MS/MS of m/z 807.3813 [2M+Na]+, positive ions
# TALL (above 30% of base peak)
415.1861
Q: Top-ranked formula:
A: C21H24N6O2
Q: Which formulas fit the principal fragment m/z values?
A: 415.1861 C21H24N6NaO2+
Q: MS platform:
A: Bruker timsTOF Pro 2
Q: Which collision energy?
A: 60 eV
Q: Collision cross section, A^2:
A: 288.7
